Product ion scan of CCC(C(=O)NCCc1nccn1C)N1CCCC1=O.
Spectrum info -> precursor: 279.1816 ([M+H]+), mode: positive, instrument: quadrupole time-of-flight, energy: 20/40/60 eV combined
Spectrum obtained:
(69.034, 8.2) (98.097, 7.2) (109.076, 29.0) (126.092, 100.0) (153.103, 6.8) (154.087, 12.0) (261.171, 3.0) (279.182, 57.1)
